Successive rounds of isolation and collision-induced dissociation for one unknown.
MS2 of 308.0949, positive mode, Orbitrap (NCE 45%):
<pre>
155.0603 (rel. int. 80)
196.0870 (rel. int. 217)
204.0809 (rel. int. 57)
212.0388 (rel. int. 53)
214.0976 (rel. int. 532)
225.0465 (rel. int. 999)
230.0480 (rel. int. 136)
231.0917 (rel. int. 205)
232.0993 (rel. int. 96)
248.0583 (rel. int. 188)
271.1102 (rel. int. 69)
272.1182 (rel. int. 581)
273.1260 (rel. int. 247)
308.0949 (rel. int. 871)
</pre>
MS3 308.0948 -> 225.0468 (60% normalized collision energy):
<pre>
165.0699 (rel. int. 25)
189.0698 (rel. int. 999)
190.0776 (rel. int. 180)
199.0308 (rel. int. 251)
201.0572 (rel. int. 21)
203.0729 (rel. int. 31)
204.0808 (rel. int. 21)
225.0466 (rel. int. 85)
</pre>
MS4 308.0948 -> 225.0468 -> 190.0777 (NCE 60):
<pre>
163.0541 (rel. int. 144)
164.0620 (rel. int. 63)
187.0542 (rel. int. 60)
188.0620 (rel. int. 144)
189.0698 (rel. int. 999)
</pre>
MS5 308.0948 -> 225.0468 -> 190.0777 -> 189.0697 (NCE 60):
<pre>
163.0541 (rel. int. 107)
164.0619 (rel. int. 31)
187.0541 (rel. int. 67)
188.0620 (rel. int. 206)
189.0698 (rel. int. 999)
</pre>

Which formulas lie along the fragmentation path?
C18H15ClN3+ -(C3H5N3)-> C15H10Cl+ -(Cl)-> C15H10+ -(H)-> C15H9+
adduct: [M+H]+
formula: C18H14ClN3
smiles: Cc1nnc2n1-c1ccccc1C(c1ccc(Cl)cc1)=CC2
